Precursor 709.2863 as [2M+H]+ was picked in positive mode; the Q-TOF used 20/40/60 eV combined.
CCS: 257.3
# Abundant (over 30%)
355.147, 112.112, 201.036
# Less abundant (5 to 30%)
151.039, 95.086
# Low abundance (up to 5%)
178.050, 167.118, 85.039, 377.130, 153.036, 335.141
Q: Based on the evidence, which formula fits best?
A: C17H20F2N2O4
Q: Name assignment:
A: 3-({[1,1'-bi(cyclopropane)]-1-yl}methyl)-1-{[6-(difluoromethoxy)-1,3-dioxaindan-5-yl]methyl}urea
Q: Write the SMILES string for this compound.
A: O=C(NCc1cc2c(cc1OC(F)F)OCO2)NCC1(C2CC2)CC1
